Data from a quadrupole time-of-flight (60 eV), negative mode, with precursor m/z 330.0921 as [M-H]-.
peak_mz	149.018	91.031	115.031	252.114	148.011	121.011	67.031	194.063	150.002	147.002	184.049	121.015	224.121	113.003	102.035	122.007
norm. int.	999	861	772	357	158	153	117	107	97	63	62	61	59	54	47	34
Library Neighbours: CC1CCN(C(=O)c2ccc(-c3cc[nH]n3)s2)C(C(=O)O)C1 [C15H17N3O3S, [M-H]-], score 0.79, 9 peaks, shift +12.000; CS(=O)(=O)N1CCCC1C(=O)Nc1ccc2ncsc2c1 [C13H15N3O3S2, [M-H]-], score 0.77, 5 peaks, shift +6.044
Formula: C16H17N3O3S
Smiles: O=C(O)C1C2CCCC2CN1C(=O)c1ccc(-c2cc[nH]n2)s1
